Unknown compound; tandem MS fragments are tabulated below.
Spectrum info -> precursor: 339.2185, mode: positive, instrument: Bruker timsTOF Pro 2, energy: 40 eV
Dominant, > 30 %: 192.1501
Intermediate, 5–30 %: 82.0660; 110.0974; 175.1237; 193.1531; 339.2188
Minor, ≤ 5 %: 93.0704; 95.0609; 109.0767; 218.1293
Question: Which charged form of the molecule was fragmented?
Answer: [M+H]+
Question: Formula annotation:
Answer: C20H26N4O
Question: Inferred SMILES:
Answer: Cc1ccc(NC(=O)N2C3CCC2CC(c2ccnn2C)C3)c(C)c1
